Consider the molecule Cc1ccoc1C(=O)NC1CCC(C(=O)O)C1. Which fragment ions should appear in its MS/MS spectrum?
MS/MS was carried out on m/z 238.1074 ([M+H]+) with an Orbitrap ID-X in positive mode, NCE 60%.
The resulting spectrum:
(53.038,0.079) "C4H5+"
(65.038,0.029) "C5H5+"
(67.054,0.073) "C5H7+"
(81.033,0.054) "C5H5O+"
(109.028,1.000) "C6H5O2+"
